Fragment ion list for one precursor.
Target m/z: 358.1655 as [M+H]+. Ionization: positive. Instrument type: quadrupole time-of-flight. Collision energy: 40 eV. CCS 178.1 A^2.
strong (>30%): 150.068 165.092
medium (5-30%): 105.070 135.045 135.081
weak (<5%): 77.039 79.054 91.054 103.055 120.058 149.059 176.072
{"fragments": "165.092 C10H13O2+, 150.068 C9H10O2+, 135.081 C9H11O+, 135.045 C8H7O2+, 105.070 C8H9+", "formula": "C20H23NO5", "rdbe": "10", "smiles": "COc1ccc(OC)c(C(C)NC(=O)CCc2ccc(C(=O)O)cc2)c1"}
